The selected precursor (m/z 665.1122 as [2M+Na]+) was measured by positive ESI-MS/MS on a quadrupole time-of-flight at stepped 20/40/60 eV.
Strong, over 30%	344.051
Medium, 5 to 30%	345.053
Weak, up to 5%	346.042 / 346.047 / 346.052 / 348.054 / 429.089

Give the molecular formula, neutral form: C14H15N3O2S2.
